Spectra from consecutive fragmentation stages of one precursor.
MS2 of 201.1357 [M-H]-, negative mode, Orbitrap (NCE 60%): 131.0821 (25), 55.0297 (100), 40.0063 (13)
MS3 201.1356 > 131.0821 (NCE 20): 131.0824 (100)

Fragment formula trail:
C8H17N4O2- -(C3H6N2)-> C5H11N2O2-
FORMULA: C8H18N4O2
NAME: Symmetric dimethylarginine
SMILES: C(=NC)(NC)NCCCC(N)C(=O)O
